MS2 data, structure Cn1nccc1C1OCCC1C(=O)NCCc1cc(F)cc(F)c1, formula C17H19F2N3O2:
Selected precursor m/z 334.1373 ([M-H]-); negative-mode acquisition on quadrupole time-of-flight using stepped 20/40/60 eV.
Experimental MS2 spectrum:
> x 84.0460 intensity 2
> x 87.0241 intensity 8
> x 107.0306 intensity 24
> x 127.0367 intensity 100
> x 194.0933 intensity 10
> x 334.1381 intensity 59
CCS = 178.4
